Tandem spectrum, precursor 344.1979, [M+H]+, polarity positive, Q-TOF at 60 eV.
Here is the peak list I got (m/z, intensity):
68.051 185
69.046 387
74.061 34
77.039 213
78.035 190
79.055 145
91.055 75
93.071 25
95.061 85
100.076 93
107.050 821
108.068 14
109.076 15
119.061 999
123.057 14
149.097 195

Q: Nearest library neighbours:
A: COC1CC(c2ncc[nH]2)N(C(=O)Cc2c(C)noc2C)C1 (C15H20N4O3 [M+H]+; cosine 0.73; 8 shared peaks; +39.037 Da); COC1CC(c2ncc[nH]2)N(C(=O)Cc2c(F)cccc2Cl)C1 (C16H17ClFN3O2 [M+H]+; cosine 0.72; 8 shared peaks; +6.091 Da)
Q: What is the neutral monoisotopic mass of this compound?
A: 343.1896
Q: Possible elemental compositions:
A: C12H25N9OS (+1.0 ppm), C17H30NO4P (-1.8 ppm), C19H25N3O3 (+3.0 ppm), C19H28ClF2N (+8.1 ppm), C16H27ClFN5 (-9.6 ppm); 39 CHNOPSFCl formulas within 10 ppm
Q: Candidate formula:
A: C19H25N3O3
Q: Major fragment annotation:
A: 119.061 C7H7N2+, 107.050 C7H7O+, 69.046 C3H5N2+
Q: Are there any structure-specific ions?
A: 91.055 = benzyl/tropylium; 77.039 = phenyl
Q: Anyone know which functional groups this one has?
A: amide, methoxy, benzene ring, pyrrolidine, imidazole
Q: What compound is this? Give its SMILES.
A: CCCOc1cccc(CC(=O)N2CC(OC)CC2c2ncc[nH]2)c1
Q: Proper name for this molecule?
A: 1-[(4R)-2-(1H-imidazol-2-yl)-4-methoxypyrrolidin-1-yl]-2-(3-propoxyphenyl)ethan-1-one
